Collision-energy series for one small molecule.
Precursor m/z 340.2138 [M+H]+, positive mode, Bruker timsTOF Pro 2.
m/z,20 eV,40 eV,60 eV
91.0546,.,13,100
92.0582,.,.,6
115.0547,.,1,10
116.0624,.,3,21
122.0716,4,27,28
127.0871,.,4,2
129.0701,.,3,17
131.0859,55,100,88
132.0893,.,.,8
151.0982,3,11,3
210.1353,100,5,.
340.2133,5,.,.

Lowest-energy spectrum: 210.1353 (C9H16N5O+) on top. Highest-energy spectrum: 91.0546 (C7H7+) on top.
- Which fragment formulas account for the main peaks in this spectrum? 210.1353 C9H16N5O+, 151.0982 C7H11N4+, 131.0859 C10H11+, 129.0701 C10H9+, 122.0716 C6H8N3+, 116.0624 C9H8+, 91.0546 C7H7+
- Which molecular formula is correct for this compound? C19H25N5O
- Best-matching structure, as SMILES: CN(C(=O)CNC1CCc2ncnn2C1)C1CCCc2ccccc21
